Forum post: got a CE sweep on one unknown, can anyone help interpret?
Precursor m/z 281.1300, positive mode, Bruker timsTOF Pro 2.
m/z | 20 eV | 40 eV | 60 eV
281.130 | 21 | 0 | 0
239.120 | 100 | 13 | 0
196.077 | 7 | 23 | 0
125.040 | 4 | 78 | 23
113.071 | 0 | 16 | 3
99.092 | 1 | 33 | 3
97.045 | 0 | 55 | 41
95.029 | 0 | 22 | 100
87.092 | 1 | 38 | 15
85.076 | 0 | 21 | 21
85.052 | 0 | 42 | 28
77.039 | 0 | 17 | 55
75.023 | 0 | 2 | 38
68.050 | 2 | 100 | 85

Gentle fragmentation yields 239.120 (C12H16FN2O2+) as the main ion, while stronger fragmentation makes 95.029 (C6H4F+) the main ion.
1. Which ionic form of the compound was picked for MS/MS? [M+H]+
2. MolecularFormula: C14H17FN2O3
3. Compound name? 1-(4-acetylpiperazin-1-yl)-2-(2-fluorophenoxy)ethan-1-one
4. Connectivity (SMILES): CC(=O)N1CCN(C(=O)COc2ccccc2F)CC1
